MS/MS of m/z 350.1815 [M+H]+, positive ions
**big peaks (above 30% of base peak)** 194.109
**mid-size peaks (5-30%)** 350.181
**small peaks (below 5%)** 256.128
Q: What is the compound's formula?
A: C17H24FN5S
Q: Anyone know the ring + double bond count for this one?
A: 8
Q: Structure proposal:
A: CCc1nc(CN(C)CC2CC(F)CN2Cc2cncnc2)cs1
Q: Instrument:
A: Bruker timsTOF Pro 2
Q: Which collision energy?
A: 20 eV
Q: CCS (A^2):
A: 175.3
